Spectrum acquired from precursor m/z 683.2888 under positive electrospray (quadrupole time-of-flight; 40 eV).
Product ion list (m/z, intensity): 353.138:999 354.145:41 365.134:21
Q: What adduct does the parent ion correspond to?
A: [2M+Na]+
Q: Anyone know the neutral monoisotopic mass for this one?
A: 330.1492
Q: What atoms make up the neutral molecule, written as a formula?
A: C17H19FN4O2
